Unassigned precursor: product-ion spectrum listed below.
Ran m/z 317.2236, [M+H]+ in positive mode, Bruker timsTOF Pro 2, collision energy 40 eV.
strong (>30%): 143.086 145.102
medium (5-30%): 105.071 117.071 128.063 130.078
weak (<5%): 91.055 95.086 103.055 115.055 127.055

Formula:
C19H28N2O2
2D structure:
N(CC1CC(C)OC1C)C(=O)N1CC(Cc2ccc(C)cc2)C1
